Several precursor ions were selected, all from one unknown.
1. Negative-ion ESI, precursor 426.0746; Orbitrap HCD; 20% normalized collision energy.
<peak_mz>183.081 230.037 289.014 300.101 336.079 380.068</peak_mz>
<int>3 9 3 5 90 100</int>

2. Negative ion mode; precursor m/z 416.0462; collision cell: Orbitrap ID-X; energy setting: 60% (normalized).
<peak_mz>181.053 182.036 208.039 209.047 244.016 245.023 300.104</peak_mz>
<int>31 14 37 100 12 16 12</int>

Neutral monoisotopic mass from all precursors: 381.0764 from 426.0746 as [M+HCOO]-; 381.0768 from 416.0462 as [M+Cl]-.
{"formula": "C21H16ClNO4", "fragments": "from the [M+HCOO]- precursor, 380.068 C21H15ClNO4-, 336.079 C20H15ClNO2-, 230.037 C13H9ClNO-", "smiles": "O=C(Nc1ccc(Cl)c(C(=O)O)c1)c1ccc(OCc2ccccc2)cc1"}
